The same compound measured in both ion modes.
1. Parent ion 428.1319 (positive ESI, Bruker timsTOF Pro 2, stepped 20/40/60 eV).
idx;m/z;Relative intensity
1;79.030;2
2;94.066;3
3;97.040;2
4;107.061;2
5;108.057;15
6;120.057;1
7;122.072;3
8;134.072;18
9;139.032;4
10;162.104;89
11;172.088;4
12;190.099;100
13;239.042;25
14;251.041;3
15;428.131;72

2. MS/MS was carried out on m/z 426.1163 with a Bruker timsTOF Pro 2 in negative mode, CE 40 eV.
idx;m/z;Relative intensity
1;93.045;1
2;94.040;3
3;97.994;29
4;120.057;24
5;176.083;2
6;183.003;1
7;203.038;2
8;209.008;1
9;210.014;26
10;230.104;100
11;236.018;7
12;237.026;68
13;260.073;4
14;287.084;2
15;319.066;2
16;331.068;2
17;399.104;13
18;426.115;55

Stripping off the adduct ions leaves 427.1246 from 428.1319 as [M+H]+, 427.1236 from 426.1163 as [M-H]-.
Proposed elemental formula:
C21H22ClN5OS
Main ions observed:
from the [M-H]- precursor, 399.104 C20H20ClN4OS-; 237.026 C11H10ClN2S-; 210.014 C10H9ClNS-; 120.057 C6H6N3-; 97.994 C3H2N2S-
Structure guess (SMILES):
c1(N2CCCC(C(=O)Nc3ncc(Cc4ccc(C)c(Cl)c4)s3)C2)cnccn1
